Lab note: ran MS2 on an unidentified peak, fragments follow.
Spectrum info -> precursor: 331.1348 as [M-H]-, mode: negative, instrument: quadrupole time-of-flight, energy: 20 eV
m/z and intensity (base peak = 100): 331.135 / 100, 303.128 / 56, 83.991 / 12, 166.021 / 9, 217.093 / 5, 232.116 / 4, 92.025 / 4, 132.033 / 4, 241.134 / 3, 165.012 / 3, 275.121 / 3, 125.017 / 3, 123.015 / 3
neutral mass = 332.1419
formula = C15H20N6OS
groups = amide; thiazole
smiles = CC(C)=CC1C(C(=O)NCc2nc(-c3nn[nH]n3)cs2)C1(C)C
